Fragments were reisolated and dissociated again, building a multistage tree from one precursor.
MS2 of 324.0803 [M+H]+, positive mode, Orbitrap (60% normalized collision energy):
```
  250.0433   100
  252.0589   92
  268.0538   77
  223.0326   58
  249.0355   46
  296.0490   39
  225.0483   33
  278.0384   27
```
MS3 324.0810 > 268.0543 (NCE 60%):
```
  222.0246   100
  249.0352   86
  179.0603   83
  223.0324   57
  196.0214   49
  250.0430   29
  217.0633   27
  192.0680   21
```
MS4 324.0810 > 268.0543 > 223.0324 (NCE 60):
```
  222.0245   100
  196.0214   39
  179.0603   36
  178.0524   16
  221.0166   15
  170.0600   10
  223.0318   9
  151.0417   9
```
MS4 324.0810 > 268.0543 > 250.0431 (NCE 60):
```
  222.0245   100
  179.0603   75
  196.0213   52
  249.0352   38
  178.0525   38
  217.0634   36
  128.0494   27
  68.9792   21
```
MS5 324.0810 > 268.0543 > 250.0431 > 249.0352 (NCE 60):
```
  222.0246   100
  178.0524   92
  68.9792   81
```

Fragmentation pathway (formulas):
C17H14N3O2S+ -(C3H4O)-> C14H10N3OS+ -(CH3NO)-> C13H7N2S+
C17H14N3O2S+ -(C3H4O)-> C14H10N3OS+ -(H2O)-> C14H8N3S+ -(H)-> C14H7N3S+
1. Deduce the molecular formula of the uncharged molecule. C17H13N3O2S
2. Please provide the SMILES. c1(N2C=Nc3c(C(=O)OCC)sc4nccc2c34)ccccc1
